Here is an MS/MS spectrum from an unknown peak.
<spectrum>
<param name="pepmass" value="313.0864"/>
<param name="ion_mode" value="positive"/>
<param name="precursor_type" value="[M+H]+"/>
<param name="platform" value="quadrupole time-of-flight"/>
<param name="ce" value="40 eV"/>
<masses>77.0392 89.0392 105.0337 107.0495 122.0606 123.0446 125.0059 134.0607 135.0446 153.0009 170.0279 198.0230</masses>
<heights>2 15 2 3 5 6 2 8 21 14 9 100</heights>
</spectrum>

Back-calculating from [M+H]+, 313.0864 - 1.0073 yields a neutral mass of 312.0791 Da.
At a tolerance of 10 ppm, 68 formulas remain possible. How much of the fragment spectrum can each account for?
C12H14FN4O3P +1.2 ppm, 92%
C11H10F2N6O3 +2.8 ppm, 92%
C13H16N2O5S +3.6 ppm, 100%
C11H13FN6O2S -4.3 ppm, 47%
C15H13N4O2P +4.8 ppm, 87%
Fragment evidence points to C13H16N2O5S; deviation +3.6 ppm, 7 rings plus double bonds.
Breaking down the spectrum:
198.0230 C8H8NO3S+, loss of C5H9NO2
170.0279 C7H8NO2S+, loss of C6H9NO3
153.0009 C7H5O2S+, loss of C6H12N2O3
134.0607 C8H8NO+, loss of C5H9NO4S
89.0392 C7H5+, loss of C6H12N2O5S
Substructure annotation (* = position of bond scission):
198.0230 *C(=O)c1ccc(S(N)(=O)=O)c(C)c1
170.0279 *c1ccc(S(N)(=O)=O)c(C)c1
153.0009 *c1ccc(S(*)(=O)=O)c(C)c1
89.0392 *c1ccc(*)c(C)c1
These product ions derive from Cc1cc(C(=O)N2CCC(C(=O)O)C2)ccc1S(N)(=O)=O, molecular formula C13H16N2O5S.
